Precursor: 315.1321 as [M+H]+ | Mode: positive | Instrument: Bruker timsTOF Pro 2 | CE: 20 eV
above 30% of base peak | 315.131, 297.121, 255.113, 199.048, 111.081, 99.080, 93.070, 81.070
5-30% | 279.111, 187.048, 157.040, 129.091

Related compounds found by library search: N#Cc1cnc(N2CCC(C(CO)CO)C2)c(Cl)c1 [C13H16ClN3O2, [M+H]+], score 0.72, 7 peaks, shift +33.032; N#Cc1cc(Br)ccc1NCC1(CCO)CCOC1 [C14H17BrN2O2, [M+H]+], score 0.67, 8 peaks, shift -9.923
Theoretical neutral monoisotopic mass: 314.1242
Based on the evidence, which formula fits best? C15H17F3N2O2
Main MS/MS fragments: 297.121 C15H16F3N2O+, 199.048 C9H6F3N2+, 111.081 C7H11O+, 93.070 C7H9+, 81.070 C6H9+
Identify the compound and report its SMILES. C(Nc1cc(C#N)ccc1C(F)(F)F)C1(CCO)CCOC1
Which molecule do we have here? 3-({[3-(2-hydroxyethyl)oxolan-3-yl]methyl}amino)-4-(trifluoromethyl)benzonitrile
